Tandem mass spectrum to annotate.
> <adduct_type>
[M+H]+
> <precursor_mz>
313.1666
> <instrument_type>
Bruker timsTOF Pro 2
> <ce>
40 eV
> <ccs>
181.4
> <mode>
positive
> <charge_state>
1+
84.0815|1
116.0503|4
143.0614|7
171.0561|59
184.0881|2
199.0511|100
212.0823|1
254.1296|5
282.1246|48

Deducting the [M+H]+ adduct from the precursor gives 313.1666 - 1.0073 = 312.1593 Da.
Even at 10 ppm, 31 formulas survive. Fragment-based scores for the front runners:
C17H20N4O2 +2.2 ppm, 100%
C9H24N6O4S +4.3 ppm, 95%
C12H21ClN8 +5.0 ppm, 96%
C10H17FN10O +7.2 ppm, 74%
C10H25FN6S2 +8.7 ppm, 94%
Top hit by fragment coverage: C17H20N4O2 [+2.2 ppm, RDBE 10]
Candidate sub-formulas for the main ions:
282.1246 C16H16N3O2+, loss of methylamine (CH5N)
254.1296 C15H16N3O+, loss of C2H5NO
199.0511 C11H7N2O2+, loss of C6H14N2
171.0561 C10H7N2O+, loss of C7H14N2O
143.0614 C9H7N2+, loss of C8H14N2O2
116.0503 C8H6N+, loss of C9H15N3O2
Proposed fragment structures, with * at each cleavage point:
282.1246 *CC1CCCN1C(=O)c1cccc(Oc2cnccn2)c1
199.0511 *C(=O)c1cccc(Oc2cnccn2)c1
171.0561 *c1cccc(Oc2cnccn2)c1
It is methyl({1-[3-(pyrazin-2-yloxy)benzoyl]pyrrolidin-2-yl}methyl)amine, C17H20N4O2; SMILES string O(c1cccc(C(=O)N2CCCC2CNC)c1)c1cnccn1.
